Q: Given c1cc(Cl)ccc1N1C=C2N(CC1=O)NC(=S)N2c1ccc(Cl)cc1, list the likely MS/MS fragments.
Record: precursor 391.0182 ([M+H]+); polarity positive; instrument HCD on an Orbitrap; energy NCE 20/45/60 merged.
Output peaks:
**moderate** 127.018; 140.026; 145.076; 152.026; 166.029; 179.037; 180.045; 203.051; 224.004
**major** 165.022; 238.020; 391.018
